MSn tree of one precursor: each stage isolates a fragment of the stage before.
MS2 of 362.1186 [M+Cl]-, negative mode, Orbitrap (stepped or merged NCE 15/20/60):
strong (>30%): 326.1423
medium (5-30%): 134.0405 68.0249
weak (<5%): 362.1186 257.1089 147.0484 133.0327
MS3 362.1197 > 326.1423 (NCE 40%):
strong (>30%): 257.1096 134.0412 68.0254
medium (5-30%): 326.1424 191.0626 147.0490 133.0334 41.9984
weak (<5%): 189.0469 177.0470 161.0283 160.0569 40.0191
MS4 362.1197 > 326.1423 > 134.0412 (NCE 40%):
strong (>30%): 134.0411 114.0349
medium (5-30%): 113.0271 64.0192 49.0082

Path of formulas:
C17H18ClFN5O- -(ClH)-> C17H17FN5O- -(C9H12N4O)-> C8H5FN-
{"formula": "C17H18FN5O", "smiles": "O=C(c1cc2cc(F)ccc2[nH]1)N1CCCC(Cn2ccnn2)C1"}
